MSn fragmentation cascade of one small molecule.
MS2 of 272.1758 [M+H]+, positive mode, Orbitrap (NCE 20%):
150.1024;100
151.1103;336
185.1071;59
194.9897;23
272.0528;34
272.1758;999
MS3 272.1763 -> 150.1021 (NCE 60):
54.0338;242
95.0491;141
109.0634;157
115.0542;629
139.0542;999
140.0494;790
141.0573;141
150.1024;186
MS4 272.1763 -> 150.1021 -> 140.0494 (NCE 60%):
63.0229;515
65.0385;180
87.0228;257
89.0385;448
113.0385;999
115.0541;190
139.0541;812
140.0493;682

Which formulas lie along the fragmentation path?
C16H22N3O+ -(C8H10O)-> C8H12N3+
1. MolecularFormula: C16H21N3O
2. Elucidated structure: Cc1nn(-c2ccccc2)c(C)c1CC(=O)NC(C)C
